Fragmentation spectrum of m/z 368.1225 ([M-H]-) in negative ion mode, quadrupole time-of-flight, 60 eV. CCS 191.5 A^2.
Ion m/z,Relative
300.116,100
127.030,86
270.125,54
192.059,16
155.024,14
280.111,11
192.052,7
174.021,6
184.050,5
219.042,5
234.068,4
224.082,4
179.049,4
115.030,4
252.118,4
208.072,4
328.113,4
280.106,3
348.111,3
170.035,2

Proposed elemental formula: C17H18F3N3O3. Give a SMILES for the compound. O=C(c1ccc2c(c1)[nH]c(=O)n2CC(F)(F)F)N1C2CCC1CC(O)C2.
